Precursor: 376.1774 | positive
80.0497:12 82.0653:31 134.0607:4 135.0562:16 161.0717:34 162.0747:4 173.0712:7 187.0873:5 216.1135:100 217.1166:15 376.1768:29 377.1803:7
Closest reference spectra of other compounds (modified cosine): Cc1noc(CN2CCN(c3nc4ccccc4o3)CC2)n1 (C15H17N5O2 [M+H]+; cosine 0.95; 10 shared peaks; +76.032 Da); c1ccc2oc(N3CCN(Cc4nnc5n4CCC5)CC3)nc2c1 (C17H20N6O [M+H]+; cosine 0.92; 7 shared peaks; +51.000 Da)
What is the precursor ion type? [M+H]+
Chemical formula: C21H21N5O2
What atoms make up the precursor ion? C21H22N5O2+
Label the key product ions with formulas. 216.1135 C12H14N3O+, 187.0873 C11H11N2O+, 173.0712 C10H9N2O+, 161.0717 C9H9N2O+, 135.0562 C7H7N2O+, 82.0653 C5H8N+, 80.0497 C5H6N+
Degrees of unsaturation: 14
What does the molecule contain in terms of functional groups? tertiary amine; benzene ring; piperazine
SMILES: Cc1ccc(-c2noc(CN3CCN(c4nc5ccccc5o4)CC3)n2)cc1
MS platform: Bruker timsTOF Pro 2
Energy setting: stepped 20/40/60 eV
CCS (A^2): 190.9
